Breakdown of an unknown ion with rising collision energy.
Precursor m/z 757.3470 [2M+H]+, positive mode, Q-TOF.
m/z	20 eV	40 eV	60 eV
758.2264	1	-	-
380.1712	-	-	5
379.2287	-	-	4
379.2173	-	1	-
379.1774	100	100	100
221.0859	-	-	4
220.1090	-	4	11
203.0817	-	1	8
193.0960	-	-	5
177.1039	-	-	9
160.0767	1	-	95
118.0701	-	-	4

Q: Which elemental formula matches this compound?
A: C21H22N4O3
Q: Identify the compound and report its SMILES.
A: CN1C(=O)CC(C(=O)NC2CC(=O)N(c3ccccc3)C2)C1c1cccnc1
Q: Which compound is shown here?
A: rac-(2R,3R)-1-methyl-5-oxo-N-(5-oxo-1-phenylpyrrolidin-3-yl)-2-(pyridin-3-yl)pyrrolidine-3-carboxamide
